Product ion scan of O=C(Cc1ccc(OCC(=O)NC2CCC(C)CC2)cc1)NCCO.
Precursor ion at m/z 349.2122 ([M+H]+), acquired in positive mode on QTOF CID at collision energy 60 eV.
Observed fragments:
77.0399 | 5 "C6H5+"
78.0479 | 2 "C6H6+"
81.0712 | 3 "C6H9+"
89.0405 | 3 "C7H5+"
91.0551 | 15 "C7H7+"
95.0866 | 19 "C7H11+"
97.1021 | 13 "C7H13+"
106.0424 | 4 "C7H6O+"
107.0504 | 100 "C7H7O+"
112.1113 | 5 "C7H14N+"
119.0503 | 7 "C8H7O+"
126.1279 | 5 "C8H16N+"
147.0444 | 5 "C9H7O2+"
154.1247 | 2 "C9H16NO+"
164.0702 | 4
